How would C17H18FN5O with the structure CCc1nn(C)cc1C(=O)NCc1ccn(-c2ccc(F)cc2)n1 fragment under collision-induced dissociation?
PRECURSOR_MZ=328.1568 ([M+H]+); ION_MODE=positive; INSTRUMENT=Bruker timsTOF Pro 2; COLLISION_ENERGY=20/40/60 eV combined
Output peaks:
109.0772	6
122.0474	2
137.0717	100	C7H9N2O+
175.0675	9	C10H8FN2+
328.1583	3	C17H19FN5O+
Ion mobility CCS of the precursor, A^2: 181.2
